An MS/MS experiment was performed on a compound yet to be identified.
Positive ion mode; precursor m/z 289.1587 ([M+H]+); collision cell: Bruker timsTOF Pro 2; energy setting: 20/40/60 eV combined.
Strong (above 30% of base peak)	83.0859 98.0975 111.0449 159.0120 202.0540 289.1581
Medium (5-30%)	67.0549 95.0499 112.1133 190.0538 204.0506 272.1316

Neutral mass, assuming [M+H]+: 289.1587 - 1.0073 = 288.1514 Da.
Considering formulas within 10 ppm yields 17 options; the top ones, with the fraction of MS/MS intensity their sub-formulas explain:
C13H22ClFN4 -1.0 ppm, 94%
C11H18F2N6O +1.4 ppm, 75%
C13H24N2O3S +2.3 ppm, 99%
C14H17FN6 +5.4 ppm, 64%
C10H22F2N2O5 +6.1 ppm, 48%
Preferred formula C13H24N2O3S -- +2.3 ppm, RDBE 3, strongest fragment support.
Fragment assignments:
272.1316 C13H22NO3S+, loss of ammonia (H3N)
202.0540 C8H12NO3S+, loss of C5H13N
190.0538 C7H12NO3S+, loss of C6H13N
159.0120 C6H7O3S+, loss of C7H18N2
112.1133 C7H14N+, loss of C6H11NO3S
98.0975 C6H12N+, loss of C7H13NO3S
95.0499 C6H7O+, loss of C7H18N2O2S
83.0859 C6H11+, loss of C7H14N2O3S
67.0549 C5H7+, loss of C8H18N2O3S
Each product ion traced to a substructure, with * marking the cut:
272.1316 *C(CCN(C)S(=O)(=O)c1cc(C)oc1C)C(C)C
202.0540 *CN(C)S(=O)(=O)c1cc(C)oc1C
190.0538 *N(C)S(=O)(=O)c1cc(C)oc1C
159.0120 *S(=O)(=O)c1cc(C)oc1C
All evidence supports C13H24N2O3S with the connectivity Cc1cc(S(=O)(=O)N(C)CCC(N)C(C)C)c(C)o1.
